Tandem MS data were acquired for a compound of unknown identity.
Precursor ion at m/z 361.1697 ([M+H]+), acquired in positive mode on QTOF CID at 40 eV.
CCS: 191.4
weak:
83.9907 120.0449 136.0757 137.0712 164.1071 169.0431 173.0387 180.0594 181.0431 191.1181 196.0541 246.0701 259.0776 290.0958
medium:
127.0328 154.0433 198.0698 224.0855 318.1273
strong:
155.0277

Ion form [M+H]+; neutral M computed as 361.1697 - 1.0073 = 360.1624.
74 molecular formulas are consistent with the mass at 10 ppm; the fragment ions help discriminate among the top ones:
C18H24N4O2S +1.2 ppm, 98%
C13H25ClN8S +3.6 ppm, 100%
C15H22F2N4O4 +4.2 ppm, 98%
C20H25ClN2O2 +5.5 ppm, 96%
C11H21FN10OS +5.5 ppm, 98%
Both C18H24N4O2S and C13H25ClN8S annotate the same product ions, yet the formula is C18H24N4O2S (+1.2 ppm, RDBE 9).
Fragment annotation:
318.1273 C16H20N3O2S+, loss of C2H5N
224.0855 C10H14N3OS+, loss of C8H11NO
198.0698 C8H12N3OS+, loss of C10H13NO
155.0277 C6H7N2OS+, loss of C12H18N2O
154.0433 C6H8N3S+, loss of C12H17NO2
127.0328 C5H7N2S+, loss of C13H18N2O2
Pieces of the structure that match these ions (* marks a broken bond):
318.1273 *c1nc(C(=O)N2CCN(c3ccccc3OCC)CC2)cs1
224.0855 *CCN(CC*)C(=O)c1csc(NCC)n1
155.0277 *C(=O)c1csc(NCC)n1
127.0328 *c1csc(NCC)n1
Structure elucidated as C1CN(C(=O)c2csc(NCC)n2)CCN1c1ccccc1OCC; its formula is C18H24N4O2S.
Positional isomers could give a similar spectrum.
